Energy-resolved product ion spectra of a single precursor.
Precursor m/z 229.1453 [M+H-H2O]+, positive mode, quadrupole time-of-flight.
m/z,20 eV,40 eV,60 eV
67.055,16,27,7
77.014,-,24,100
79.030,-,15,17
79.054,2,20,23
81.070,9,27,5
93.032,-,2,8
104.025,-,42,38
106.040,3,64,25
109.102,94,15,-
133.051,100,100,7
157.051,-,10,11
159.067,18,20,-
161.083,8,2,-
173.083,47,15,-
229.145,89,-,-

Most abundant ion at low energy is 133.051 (C6H5N4+); at high energy it is 77.014 (C4HN2+).
{"formula": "C13H18N4O", "smiles": "CC(C)C(O)C1(CNc2cnc(C#N)cn2)CC1"}
